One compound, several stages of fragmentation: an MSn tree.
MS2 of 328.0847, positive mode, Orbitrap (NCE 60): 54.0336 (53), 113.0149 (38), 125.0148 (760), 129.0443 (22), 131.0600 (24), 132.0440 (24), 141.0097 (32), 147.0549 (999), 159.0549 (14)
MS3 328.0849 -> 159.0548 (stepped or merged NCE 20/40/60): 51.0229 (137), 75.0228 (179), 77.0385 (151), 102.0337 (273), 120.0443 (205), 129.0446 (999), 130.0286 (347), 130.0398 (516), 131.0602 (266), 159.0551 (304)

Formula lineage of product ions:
C17H15ClN3O2+ -(C8H8ClNO)-> C9H7N2O+
adduct: [M+H]+
formula: C17H14ClN3O2
smiles: c1cc(CNC(=O)Cn2cnc3ccccc3c2=O)ccc1Cl
